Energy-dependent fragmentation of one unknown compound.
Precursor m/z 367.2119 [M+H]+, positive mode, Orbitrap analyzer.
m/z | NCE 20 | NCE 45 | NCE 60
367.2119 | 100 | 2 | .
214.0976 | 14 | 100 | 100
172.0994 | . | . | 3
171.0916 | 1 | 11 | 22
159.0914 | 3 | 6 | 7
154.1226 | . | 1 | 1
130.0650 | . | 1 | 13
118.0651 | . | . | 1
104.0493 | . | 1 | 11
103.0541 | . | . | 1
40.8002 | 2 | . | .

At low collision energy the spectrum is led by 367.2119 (C21H27N4O2+); at high energy, 214.0976 (C12H12N3O+) takes over.
- Which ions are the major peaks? 214.0976 C12H12N3O+; 171.0916 C11H11N2+; 130.0650 C9H8N+
- Deduce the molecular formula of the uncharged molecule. C21H26N4O2
- Resolved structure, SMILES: c1cccc(-n2c(CNC(=O)N3CC4CC5CC4C3C5OC)cnc2C)c1
